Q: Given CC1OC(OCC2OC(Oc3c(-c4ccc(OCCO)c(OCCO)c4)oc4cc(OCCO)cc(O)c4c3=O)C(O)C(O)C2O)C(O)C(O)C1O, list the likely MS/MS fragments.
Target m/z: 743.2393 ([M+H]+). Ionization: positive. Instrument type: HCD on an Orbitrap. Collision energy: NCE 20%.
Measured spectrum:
LARGE (30-100%): 85.028 [C4H5O2+]; 435.129 [C21H23O10+] | MEDIUM (5-30%): 71.049 [C4H7O+]; 129.054 [C6H9O3+]
